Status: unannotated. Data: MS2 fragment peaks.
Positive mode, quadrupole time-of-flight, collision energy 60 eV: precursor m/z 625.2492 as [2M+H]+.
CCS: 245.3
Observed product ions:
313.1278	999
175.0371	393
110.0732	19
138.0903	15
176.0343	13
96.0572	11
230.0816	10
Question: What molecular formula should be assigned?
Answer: C14H15F3N4O
Question: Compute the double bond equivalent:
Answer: 8
Question: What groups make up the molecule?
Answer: tertiary amine; benzene ring; trifluoromethyl
Question: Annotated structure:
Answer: Cc1nnc2n1CCN(Cc1ccc(OC(F)(F)F)cc1)C2
